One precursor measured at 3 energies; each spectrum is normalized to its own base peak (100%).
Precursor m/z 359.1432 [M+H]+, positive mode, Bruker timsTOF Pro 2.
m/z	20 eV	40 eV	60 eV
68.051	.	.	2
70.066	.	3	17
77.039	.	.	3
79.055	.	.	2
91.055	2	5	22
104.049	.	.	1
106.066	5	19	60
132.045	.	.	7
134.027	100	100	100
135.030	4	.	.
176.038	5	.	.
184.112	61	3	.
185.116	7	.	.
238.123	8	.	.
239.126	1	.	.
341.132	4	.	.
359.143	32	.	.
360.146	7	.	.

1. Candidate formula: C19H22N2O3S
2. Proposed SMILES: O=C(CCN1CCCS1(=O)=O)Nc1ccccc1Cc1ccccc1
